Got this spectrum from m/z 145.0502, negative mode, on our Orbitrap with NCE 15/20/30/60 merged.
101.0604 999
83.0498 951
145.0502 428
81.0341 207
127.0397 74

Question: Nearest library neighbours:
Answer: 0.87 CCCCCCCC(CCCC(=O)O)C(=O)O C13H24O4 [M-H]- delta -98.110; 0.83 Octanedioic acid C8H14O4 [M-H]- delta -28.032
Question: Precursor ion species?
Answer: [M-H]-
Question: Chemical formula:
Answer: C6H10O4
Question: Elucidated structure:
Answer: O=C(O)CCCCC(=O)O
Question: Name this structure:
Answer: adipic acid
Question: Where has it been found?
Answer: Homo sapiens, Arabidopsis thaliana
